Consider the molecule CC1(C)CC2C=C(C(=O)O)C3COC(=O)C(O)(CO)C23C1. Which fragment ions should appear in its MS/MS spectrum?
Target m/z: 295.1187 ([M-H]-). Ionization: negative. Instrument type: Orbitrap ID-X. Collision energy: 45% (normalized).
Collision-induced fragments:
	72.9930(0.285)
	103.0037(0.164)
	133.0659(0.109)
	137.0973(0.977)
	147.1181(1.000)
	153.0922(0.113)
	161.0974(0.126)
	177.1285(0.120)
	189.1284(0.516)
	203.1076(0.202)
	221.1180(0.312)
	233.1180(0.135)
